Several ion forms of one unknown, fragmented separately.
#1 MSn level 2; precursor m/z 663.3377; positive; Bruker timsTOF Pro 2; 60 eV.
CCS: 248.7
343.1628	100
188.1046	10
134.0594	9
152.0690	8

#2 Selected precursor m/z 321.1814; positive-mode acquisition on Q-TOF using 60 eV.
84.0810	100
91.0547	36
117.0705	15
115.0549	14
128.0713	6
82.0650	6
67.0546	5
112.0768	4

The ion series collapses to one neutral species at 320.1742 from 663.3377 as [2M+Na]+, 320.1741 from 321.1814 as [M+H]+.
From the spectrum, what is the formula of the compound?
C17H24N2O4
Top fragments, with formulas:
from the [M+H]+ precursor, 128.0713 C6H10NO2+; 117.0705 C9H9+; 115.0549 C9H7+; 91.0547 C7H7+; 84.0810 C5H10N+
Compound:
(3R)-1-[(1-methoxy-3-phenylpropan-2-yl)carbamoyl]piperidine-3-carboxylic acid
SMILES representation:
COCC(Cc1ccccc1)NC(=O)N1CCCC(C(=O)O)C1
